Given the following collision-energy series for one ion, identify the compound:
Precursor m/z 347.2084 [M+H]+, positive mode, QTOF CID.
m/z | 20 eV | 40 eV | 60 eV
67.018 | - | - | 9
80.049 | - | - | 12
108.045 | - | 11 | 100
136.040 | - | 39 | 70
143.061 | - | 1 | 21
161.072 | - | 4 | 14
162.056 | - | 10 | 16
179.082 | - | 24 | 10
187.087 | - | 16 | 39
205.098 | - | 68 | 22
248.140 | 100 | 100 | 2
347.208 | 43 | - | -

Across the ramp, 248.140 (C13H18N3O2+) is the base peak at the low end and 108.045 (C6H6NO+) at the high end.
Question: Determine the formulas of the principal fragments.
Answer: 248.140 C13H18N3O2+; 205.098 C11H13N2O2+; 187.087 C11H11N2O+; 179.082 C9H11N2O2+; 162.056 C9H8NO2+; 161.072 C9H9N2O+; 143.061 C9H7N2+; 136.040 C7H6NO2+
Question: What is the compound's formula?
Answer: C18H26N4O3
Question: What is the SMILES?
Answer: Cc1cc(C(=O)N2CCN(C(C)C(=O)N3CCCC3)CC2)cc(O)n1
Question: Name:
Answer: 2-[4-(2-hydroxy-6-methylpyridine-4-carbonyl)piperazin-1-yl]-1-(pyrrolidin-1-yl)propan-1-one
